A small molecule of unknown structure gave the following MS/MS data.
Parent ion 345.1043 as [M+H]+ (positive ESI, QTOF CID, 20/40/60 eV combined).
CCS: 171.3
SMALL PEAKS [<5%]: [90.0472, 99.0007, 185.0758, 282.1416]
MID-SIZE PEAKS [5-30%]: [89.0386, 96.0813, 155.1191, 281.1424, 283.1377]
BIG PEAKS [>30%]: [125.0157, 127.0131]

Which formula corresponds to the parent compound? C15H21ClN2O3S
Rings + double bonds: 6
Give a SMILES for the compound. C1(CNC(C)=O)CCN(S(=O)(=O)Cc2ccccc2Cl)CC1
